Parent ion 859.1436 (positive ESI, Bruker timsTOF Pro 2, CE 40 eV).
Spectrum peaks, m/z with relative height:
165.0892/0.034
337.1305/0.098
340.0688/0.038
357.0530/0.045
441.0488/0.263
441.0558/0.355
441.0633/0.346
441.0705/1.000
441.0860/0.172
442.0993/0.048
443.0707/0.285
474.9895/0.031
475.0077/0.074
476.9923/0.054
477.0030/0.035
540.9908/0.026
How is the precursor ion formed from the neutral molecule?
[2M+Na]+
Which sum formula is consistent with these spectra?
C18H18N4O4S2
PRECURSOR_FORMULA:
C36H36N8NaO8S4+
Which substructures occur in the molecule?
amide, sulfonamide, benzene ring, morpholine, thiophene, pyrazole
Propose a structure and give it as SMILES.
O=S(=O)(c1ccsc1C(=O)Nc1cccc(-c2ccn[nH]2)c1)N1CCOCC1
